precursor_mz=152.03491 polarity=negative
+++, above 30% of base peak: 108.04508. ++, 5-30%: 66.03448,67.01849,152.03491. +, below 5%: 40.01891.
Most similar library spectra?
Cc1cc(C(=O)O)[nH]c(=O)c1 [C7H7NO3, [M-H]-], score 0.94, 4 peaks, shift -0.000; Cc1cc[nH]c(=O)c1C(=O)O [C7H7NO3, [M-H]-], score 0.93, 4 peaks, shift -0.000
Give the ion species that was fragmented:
[M-H]-
Theoretical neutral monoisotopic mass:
153.0426
Determine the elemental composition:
C7H7NO3
Structural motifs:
carboxylic acid, phenol, aniline nitrogen, benzene ring
Compound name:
4-Aminosalicylic acid
Structure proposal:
c1(N)ccc(C(=O)O)c(O)c1
Instrument:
Orbitrap ID-X
Energy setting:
NCE 30%
